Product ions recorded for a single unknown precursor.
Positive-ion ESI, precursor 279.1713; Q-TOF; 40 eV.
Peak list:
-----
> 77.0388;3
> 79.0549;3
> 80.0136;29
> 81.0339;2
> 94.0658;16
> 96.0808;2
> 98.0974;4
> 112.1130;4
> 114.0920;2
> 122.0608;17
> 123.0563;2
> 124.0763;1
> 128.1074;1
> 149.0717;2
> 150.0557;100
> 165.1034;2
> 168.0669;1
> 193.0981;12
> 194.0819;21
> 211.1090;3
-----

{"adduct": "[M+H]+", "formula": "C15H22N2O3", "smiles": "CCC1(C)CN(C(=O)c2onc3c2CCCC3)CCO1", "name": "3-(2-ethyl-2-methylmorpholine-4-carbonyl)-4,5,6,7-tetrahydro-2,1-benzoxazole"}
